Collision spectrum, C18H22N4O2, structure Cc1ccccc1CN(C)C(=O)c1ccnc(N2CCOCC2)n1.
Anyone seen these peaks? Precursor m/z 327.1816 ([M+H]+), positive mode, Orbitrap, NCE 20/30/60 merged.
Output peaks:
Major (>30%) | 105.0695 [C8H9+]
Moderate (5-30%) | 79.0539 [C6H7+] / 103.0539 [C8H7+] / 327.1812 [C18H23N4O2+]
Minor (<5%) | 95.0488 / 221.1032 [C10H13N4O2+]
